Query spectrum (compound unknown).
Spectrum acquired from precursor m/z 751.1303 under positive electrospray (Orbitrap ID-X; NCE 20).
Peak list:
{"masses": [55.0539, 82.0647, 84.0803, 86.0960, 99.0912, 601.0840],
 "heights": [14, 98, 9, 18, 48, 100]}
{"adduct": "[M+H]+", "formula": "C33H31Cl2F3N6O3S2", "smiles": "O=C(NN1CCCCC1)c1nn(-c2ccc(Cl)cc2Cl)c(-c2ccc(C#Cc3ccc(C(F)(F)F)cc3)s2)c1CNS(=O)(=O)N1CCCC1", "name": "CB1-IN-1"}
